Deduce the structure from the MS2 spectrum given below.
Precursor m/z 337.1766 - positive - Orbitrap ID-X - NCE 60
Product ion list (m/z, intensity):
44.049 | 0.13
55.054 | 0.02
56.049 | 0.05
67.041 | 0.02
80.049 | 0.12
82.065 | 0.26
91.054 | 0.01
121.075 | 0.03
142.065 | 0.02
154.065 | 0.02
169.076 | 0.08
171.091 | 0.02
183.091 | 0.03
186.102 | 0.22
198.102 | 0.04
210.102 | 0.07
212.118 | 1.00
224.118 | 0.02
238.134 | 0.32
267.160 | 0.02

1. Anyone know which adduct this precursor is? [M+H]+
2. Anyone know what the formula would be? C18H20N6O
3. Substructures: tertiary amine; aniline nitrogen; benzene ring; piperazine
4. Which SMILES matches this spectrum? Cc1ccccc1-c1ccc(N2CCN(Cc3nnco3)CC2)nn1
